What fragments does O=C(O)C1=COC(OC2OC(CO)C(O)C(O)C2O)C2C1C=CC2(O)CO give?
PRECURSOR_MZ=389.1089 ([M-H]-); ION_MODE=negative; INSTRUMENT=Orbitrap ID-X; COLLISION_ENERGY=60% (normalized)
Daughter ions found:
Big peaks, above 30% of base peak: 59.0132, 147.0443, 71.0132
Mid-size peaks, 5-30%: 129.0339, 119.0495, 135.0444, 121.0288, 89.0238, 107.0496, 113.0237, 101.0237, 85.0289
